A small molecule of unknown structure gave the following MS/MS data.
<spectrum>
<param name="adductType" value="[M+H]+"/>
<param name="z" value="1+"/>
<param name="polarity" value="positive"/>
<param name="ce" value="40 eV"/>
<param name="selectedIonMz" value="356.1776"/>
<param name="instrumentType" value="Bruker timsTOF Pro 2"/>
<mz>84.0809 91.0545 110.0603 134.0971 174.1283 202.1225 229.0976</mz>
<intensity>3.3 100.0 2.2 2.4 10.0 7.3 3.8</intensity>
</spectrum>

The [M+H]+ assignment implies a neutral mass of 356.1776 - 1.0073 = 355.1703 Da.
Mass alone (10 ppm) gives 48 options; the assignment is C20H22FN3O2, error +2.0 ppm, RDBE 11.
Going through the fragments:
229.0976 C13H13N2O2+, loss of C7H10FN
202.1225 C13H16NO+, loss of C7H7FN2O
174.1283 C12H16N+, loss of C8H7FN2O2
91.0545 C7H7+, loss of C13H16FN3O2; benzyl/tropylium
84.0809 C5H10N+, loss of C15H13FN2O2; tetrahydropyridinium (piperidine type)
Parts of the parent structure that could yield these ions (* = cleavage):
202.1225 *C(=O)C1CCCN(Cc2ccccc2)C1
174.1283 *C1CCCN(Cc2ccccc2)C1
91.0545 *Cc1ccccc1
84.0809 *C1CCCN(*)C1
It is 1-benzyl-N-(5-carbamoyl-2-fluorophenyl)piperidine-3-carboxamide, C20H22FN3O2; SMILES string NC(=O)c1ccc(F)c(NC(=O)C2CCCN(Cc3ccccc3)C2)c1.
